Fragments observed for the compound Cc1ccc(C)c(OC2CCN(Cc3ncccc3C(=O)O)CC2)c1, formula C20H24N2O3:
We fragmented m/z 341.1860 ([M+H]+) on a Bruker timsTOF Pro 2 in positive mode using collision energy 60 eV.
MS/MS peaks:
mz	Int.	label
68.050	18	C4H6N+
78.034	9	C5H4N+
80.050	49	C5H6N+
82.065	28	C5H8N+
84.081	32	C5H10N+
92.050	40	C6H6N+
93.058	86	C6H7N+
96.081	28	C6H10N+
98.096	8	C6H12N+
105.070	20	C8H9+
108.045	76	C6H6NO+
119.086	18	C9H11+
120.045	22	C7H6NO+
130.065	11	C9H8N+
136.040	100	C7H6NO2+
147.055	32	C8H7N2O+
150.055	8	C8H8NO2+
163.051	38	C8H7N2O2+
165.067	14	C8H9N2O2+
174.056	9	C10H8NO2+
CCS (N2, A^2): 187.4
